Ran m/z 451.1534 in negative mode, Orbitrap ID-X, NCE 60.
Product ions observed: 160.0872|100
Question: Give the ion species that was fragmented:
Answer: [M-H]-
Question: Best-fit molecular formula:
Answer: C24H25ClN4O3
Question: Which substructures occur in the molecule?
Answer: amide, aniline nitrogen, benzene ring, piperazine, aryl chloride
Question: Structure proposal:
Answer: CC(=O)N1CCN(c2ccccc2CNC(=O)c2c(-c3ccccc3Cl)noc2C)CC1
